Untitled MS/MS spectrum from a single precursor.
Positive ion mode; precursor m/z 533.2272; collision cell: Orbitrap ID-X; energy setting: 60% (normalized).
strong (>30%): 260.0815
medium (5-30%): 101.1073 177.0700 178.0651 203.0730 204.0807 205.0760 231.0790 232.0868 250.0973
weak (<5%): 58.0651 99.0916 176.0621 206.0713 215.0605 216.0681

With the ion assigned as [M+H]+, the free molecule has mass 533.2272 - 1.0073 = 532.2199.
How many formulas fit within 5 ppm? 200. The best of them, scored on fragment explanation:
C24H33N6O6P 0.0 ppm, 100%
C29H27F3N6O +0.1 ppm, 100%
C24H33FN8OS2 -0.7 ppm, 100%
C28H38Cl2N4S +0.9 ppm, 98%
C23H29FN8O6 +1.0 ppm, 100%
Tied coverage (C29H27F3N6O / C24H33N6O6P). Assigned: C29H27F3N6O | +0.1 ppm | RDBE 18
Key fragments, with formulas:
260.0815 C16H10N3O+, loss of C13H18F3N3
232.0868 C15H10N3+, loss of C14H18F3N3O
215.0605 C15H7N2+, loss of C14H21F3N4O
101.1073 C5H13N2+, loss of C24H15F3N4O
58.0651 C3H8N+, loss of C26H20F3N5O
Conclusion: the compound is Cc1ccc(C(=O)Nc2ccc(CN3CCN(C)CC3)c(C(F)(F)F)c2)cc1C#Cc1cnc2[nH]ncc2c1, formula C29H27F3N6O.
